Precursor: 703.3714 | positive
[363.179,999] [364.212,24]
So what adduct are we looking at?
[2M+Na]+
Neutral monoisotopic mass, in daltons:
340.1899
Give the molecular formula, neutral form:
C19H24N4O2
Which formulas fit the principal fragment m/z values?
363.179 C19H24N4NaO2+
MS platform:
Bruker timsTOF Pro 2
Collision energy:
40 eV
Collision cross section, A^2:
290.6
